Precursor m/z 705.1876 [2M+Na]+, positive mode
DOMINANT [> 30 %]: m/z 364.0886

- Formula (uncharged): C15H14F3N3O3
- Which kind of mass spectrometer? Bruker timsTOF Pro 2
- CE: 20 eV
- CCS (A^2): 235.0
